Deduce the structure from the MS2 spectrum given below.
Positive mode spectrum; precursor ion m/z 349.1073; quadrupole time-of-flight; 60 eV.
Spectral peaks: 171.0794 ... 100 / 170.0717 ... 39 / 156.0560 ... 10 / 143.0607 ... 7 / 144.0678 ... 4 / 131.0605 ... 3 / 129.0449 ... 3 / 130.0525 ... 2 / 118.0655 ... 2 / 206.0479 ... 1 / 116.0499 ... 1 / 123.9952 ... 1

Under [M+H]+, neutral M equals 349.1073 - 1.0073 = 348.1000 Da.
Elemental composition C16H17ClN4O3 (+3.2 ppm, RDBE 10), picked from 110 formulas within 10 ppm.
Fragment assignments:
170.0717 C10H8N3+, loss of C6H10ClNO3
156.0560 C9H6N3+, loss of C7H12ClNO3
Putative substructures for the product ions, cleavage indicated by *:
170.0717 *c1ccc(-n2nc(C)cc2C)nc1*
We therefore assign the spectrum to Cc1cc(C)n(-c2ccc(Cl)c(C(=O)N3CCC(C(=O)O)C3)n2)n1, a compound of formula C16H17ClN4O3.
